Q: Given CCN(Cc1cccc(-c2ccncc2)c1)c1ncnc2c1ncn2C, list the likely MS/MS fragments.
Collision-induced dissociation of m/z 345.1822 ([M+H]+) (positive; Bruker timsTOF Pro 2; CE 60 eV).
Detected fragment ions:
115.0547	9	C9H7+
123.0669	8
133.0514	4	C6H5N4+
135.0662	4	C6H7N4+
139.0548	3	C11H7+
140.0617	4
141.0696	14
149.0820	5
154.0657	18	C11H8N+
162.0777	6	C7H8N5+
166.0654	5	C12H8N+
167.0734	81	C12H9N+
168.0809	83	C12H10N+
169.0886	100	C12H11N+
176.0933	5	C8H10N5+
183.0918	11	C12H11N2+
